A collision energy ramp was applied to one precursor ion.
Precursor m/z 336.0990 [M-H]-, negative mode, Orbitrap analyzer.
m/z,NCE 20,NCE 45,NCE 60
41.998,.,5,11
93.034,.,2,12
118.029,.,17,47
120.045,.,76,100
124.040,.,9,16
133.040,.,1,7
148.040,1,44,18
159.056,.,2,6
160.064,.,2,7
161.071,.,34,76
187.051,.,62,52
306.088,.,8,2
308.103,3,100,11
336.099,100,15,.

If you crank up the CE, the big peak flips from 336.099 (C18H14N3O4-) to 120.045 (C7H6NO-).
1. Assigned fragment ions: 308.103 C17H14N3O3-, 187.051 C10H7N2O2-, 161.071 C9H9N2O-, 148.040 C8H6NO2-, 120.045 C7H6NO-, 118.029 C7H4NO-, 93.034 C6H5O-, 41.998 CNO-
2. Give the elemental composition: C18H15N3O4
3. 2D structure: c1c(NC(=O)c2ccc3c(c2)OCC(=O)N3)ccc2c1CCC(=O)N2
